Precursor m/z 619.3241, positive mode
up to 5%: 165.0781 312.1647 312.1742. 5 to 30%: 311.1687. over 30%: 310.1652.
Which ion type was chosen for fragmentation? [2M+H]+. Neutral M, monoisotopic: 309.1590. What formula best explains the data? C17H19N5O. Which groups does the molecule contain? urea, benzene ring. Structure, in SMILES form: O=C(NCc1nnc2n1CCC2)N1CC=C(c2ccccc2)C1. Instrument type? Bruker timsTOF Pro 2. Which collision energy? 20 eV. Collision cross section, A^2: 242.3.
